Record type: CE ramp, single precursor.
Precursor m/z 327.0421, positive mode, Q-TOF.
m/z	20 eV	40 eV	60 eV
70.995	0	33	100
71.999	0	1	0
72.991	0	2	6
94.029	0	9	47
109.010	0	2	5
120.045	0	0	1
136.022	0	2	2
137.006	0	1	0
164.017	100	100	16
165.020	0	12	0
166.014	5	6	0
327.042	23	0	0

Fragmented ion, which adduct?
[M+H]+
Major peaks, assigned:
164.017 C8H6NOS+, 94.029 C5H4NO+
Formula:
C14H9F3N2O2S
Enter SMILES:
O=c1ccc(C(F)(F)F)cn1Cc1csc(-c2ccoc2)n1
Exam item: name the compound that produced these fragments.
1-{[2-(furan-3-yl)-1,3-thiazol-4-yl]methyl}-5-(trifluoromethyl)-1,2-dihydropyridin-2-one
